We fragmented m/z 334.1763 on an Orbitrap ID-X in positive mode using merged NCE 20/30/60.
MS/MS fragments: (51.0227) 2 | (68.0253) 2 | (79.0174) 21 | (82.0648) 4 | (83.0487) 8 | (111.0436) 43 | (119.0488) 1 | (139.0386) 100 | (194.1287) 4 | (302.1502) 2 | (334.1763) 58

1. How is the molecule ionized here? [M+H]+
2. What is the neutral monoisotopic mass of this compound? 333.1689
3. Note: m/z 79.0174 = C5H3O+
4. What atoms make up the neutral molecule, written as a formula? C17H23N3O4
5. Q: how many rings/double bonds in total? 8
6. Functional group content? ester, methoxy, tertiary amine, piperidine, furan
7. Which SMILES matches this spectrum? COC(=O)c1ccc(CN2CCC(c3nnc(C(C)C)o3)CC2)o1
